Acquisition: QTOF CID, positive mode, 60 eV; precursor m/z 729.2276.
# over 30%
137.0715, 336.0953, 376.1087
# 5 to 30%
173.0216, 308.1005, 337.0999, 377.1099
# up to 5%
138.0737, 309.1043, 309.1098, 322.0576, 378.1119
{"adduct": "[2M+Na]+", "formula": "C16H17F2N3O4", "precursor_ion": "C32H34F4N6NaO8+", "smiles": "COc1ccc(C(=O)NCc2cc3n(n2)CCCO3)c(OC(F)F)c1"}
